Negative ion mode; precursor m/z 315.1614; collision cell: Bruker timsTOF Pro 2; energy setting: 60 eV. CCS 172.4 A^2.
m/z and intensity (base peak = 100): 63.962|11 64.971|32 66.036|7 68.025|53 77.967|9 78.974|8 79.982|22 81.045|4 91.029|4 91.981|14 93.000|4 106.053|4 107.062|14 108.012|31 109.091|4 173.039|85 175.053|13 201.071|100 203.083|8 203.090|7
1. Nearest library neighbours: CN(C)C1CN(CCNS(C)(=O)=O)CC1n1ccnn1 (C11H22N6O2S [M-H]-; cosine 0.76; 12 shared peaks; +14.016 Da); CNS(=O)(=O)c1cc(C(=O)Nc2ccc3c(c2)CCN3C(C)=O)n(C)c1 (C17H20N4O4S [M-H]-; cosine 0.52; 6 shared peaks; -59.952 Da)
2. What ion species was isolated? [M-H]-
3. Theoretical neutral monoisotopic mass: 316.1681
4. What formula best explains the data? C12H24N6O2S
5. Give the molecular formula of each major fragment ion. 201.071 C8H13N2O2S-, 173.039 C6H9N2O2S-, 68.025 C2H2N3-
6. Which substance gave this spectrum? N-{2-[(3R,4S)-3-(dimethylamino)-4-(1H-1,2,3-triazol-1-yl)pyrrolidin-1-yl]ethyl}ethane-1-sulfonamide
7. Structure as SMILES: n1nccn1C1CN(CCNS(=O)(=O)CC)CC1N(C)C
